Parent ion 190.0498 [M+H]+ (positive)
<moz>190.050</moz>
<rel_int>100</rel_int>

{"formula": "C10H7NO3", "instrument": "Orbitrap ID-X", "collision_energy": "NCE 20%"}
